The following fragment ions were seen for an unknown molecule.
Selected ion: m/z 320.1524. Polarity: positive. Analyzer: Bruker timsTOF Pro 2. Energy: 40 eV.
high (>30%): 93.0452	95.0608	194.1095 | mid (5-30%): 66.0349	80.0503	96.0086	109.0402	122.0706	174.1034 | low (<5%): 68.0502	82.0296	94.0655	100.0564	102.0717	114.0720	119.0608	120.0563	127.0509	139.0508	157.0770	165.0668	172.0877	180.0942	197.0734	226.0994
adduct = [M+H]+
formula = C15H18FN5O2
rdbe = 9
groups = amide; tertiary amine; pyrrolidine; pyrimidine
smiles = N(C)(CC1CC(F)CN1Cc1cncnc1)C(=O)c1ccon1
